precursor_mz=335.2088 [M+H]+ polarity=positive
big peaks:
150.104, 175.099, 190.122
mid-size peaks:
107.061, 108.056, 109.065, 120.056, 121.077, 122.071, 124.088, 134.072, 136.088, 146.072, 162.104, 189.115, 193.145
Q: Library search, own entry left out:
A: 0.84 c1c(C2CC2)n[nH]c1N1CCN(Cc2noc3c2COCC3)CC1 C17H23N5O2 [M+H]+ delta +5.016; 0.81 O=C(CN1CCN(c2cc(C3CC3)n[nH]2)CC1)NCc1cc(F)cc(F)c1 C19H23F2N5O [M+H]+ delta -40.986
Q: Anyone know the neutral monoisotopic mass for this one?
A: 334.2005
Q: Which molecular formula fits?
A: C17H26N4O3
Q: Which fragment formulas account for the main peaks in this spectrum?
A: 193.145 C10H17N4+; 175.099 C9H11N4+; 150.104 C8H12N3+
Q: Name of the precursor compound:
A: 1-[4-(3-cyclopropyl-1H-pyrazol-5-yl)piperazin-1-yl]-2-[(oxolan-3-yl)methoxy]ethan-1-one
Q: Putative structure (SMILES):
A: O=C(COCC1CCOC1)N1CCN(c2cc(C3CC3)n[nH]2)CC1
Q: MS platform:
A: Bruker timsTOF Pro 2
Q: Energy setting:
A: 60 eV
Q: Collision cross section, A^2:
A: 175.8
